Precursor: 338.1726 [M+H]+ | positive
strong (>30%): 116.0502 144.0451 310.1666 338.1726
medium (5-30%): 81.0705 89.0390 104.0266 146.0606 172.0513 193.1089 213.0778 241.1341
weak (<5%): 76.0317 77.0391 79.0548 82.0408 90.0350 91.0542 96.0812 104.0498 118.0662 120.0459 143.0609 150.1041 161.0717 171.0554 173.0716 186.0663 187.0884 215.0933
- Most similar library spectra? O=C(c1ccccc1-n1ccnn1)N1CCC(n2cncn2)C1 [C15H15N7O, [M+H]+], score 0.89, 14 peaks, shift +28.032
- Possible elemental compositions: C17H19N7O (+0.6 ppm), C16H23F4NO2 (-3.5 ppm), C13H24F5NO3 (-6.9 ppm); 37 CHNOPSFCl formulas within 10 ppm
- Chemical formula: C17H19N7O
- Which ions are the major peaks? 146.0606 C9H8NO+; 144.0451 C9H6NO+; 116.0502 C8H6N+
- Structure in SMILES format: O=C(c1ccccc1-n1ccnn1)N1CCCC(Cn2cncn2)C1
- MS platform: Bruker timsTOF Pro 2
- CE: stepped 20/40/60 eV
- Collision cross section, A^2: 171.1
